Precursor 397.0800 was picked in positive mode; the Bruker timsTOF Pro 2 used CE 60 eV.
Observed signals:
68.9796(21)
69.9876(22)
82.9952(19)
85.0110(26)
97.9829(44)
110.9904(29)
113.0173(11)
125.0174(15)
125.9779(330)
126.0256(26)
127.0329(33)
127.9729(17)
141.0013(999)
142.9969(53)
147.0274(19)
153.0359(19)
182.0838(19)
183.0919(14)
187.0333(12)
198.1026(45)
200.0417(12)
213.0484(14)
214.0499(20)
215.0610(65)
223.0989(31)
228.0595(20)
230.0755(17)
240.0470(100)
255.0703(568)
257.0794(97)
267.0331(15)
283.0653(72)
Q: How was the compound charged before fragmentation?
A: [M+H]+
Q: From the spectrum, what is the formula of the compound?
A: C19H16N4O2S2
Q: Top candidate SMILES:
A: COc1ccsc1C(=O)Nc1nc(-c2ccccc2)c(-c2nccn2C)s1
